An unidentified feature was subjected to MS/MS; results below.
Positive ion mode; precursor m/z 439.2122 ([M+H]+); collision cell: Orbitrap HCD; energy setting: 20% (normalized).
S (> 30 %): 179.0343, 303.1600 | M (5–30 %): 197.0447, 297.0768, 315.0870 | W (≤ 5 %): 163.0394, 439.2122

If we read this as [M+H]+, the neutral should be 439.2122 - 1.0073 = 438.2049 Da.
Candidates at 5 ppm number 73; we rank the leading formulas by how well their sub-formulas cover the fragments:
C26H30O6 +1.6 ppm, 100%
C24H32F2O3S +2.1 ppm, 100%
C19H30N6O4S 0.0 ppm, 96%
Coverage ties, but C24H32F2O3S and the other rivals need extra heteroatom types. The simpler C26H30O6 is right (+1.6 ppm; RDBE 12).
Here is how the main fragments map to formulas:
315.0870 C17H15O6+, loss of C9H16
303.1600 C18H23O4+, loss of C8H8O2
297.0768 C17H13O5+, loss of C9H18O
179.0343 C9H7O4+, loss of C17H24O2
Structural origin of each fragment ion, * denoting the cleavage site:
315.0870 *Cc1c(O)cc(OC)c2c1OC(c1ccc(O)cc1O)CC2=O
303.1600 *Oc1c(CC(CC=C(C)C)C(=C)C)c(O)cc(OC)c1C(*)=O
179.0343 *OC(CC(*)=O)c1ccc(O)cc1O
Natural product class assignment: Shikimates and Phenylpropanoids; Flavonoids
What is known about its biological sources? Sophora flavescens, Megaselia flavescens, Sophora alopecuroides
The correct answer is Kurarinone, C26H30O6, SMILES C=C(C)C(CC=C(C)C)Cc1c(O)cc(OC)c2c1OC(c1ccc(O)cc1O)CC2=O.
